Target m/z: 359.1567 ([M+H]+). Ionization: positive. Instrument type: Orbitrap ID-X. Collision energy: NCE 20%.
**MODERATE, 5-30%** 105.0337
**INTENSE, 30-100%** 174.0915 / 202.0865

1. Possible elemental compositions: C20H20F2N2O2 (+0.4 ppm), C15H26N4O2S2 (-0.8 ppm), C16H32Cl2O2S (-1.6 ppm), C17H24ClF5 (+2.1 ppm); 38 CHNOPSFCl formulas within 5 ppm
2. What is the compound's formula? C20H20F2N2O2
3. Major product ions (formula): 202.0865 C12H12NO2+, 174.0915 C11H12NO+, 105.0337 C7H5O+
4. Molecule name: 1-benzoyl-N-[2-(2,6-difluorophenyl)ethyl]pyrrolidine-2-carboxamide
5. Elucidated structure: O=C(NCCc1c(F)cccc1F)C1CCCN1C(=O)c1ccccc1
